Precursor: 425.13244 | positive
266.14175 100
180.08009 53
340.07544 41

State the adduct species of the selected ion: [M+H-H2O]+
Possible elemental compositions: C23H23FN2O4S (-1.2 ppm), C15H25ClF2N6O3S (-1.8 ppm), C22H21F2N4O2P (-2.9 ppm); 140 CHNOPSFCl formulas within 5 ppm
Formula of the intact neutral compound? C23H23FN2O4S
Peak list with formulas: 266.14175 C17H18N2O+; 180.08009 C13H10N+
Degree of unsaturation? 13
SMILES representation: O=S(=O)(c1ccc(F)cc1)N(CCO)CC(O)Cn1c2ccccc2c2ccccc21
Which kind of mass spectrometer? Orbitrap ID-X
Collision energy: NCE 20
